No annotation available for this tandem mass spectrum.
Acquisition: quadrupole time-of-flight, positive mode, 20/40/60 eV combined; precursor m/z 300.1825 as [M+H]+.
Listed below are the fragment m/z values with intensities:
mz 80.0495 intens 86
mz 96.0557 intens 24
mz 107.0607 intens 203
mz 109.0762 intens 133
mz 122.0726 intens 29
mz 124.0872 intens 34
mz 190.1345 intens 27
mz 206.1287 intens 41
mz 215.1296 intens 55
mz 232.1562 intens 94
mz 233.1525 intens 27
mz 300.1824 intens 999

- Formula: C16H21N5O
- What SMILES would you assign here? c1(C)cnc(CN2CCCC(c3noc(C4CC4)n3)C2)cn1
- Compound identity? 2-{[3-(5-cyclopropyl-1,2,4-oxadiazol-3-yl)piperidin-1-yl]methyl}-5-methylpyrazine
